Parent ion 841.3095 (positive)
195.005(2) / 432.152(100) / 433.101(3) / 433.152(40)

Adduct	[2M+Na]+
Formula	C23H21F2N3O2
Instrument	Bruker timsTOF Pro 2
Collision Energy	60 eV
Ccs	269.2
